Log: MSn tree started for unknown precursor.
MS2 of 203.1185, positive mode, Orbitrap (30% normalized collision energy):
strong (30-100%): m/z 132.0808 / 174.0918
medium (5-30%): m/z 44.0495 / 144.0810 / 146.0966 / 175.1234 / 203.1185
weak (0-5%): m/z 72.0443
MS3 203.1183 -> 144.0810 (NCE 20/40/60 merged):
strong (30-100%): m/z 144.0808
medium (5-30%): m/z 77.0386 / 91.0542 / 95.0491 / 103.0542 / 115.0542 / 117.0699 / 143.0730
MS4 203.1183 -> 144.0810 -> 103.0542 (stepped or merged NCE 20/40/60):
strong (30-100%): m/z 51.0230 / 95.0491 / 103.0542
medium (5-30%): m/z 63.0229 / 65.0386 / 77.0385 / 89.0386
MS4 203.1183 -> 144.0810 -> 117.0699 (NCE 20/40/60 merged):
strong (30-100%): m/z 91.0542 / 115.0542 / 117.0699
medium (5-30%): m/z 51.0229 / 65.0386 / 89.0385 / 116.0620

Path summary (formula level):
C12H15N2O+ -(C2H5NO)-> C10H10N+ -(C2H3N)-> C8H7+
C12H15N2O+ -(C2H5NO)-> C10H10N+ -(CHN)-> C9H9+
ADDUCT: [M+H]+
FORMULA: C12H14N2O
SMILES: O=C1CNCC2c3ccccc3CCN12
NAME: L-Praziquanamine
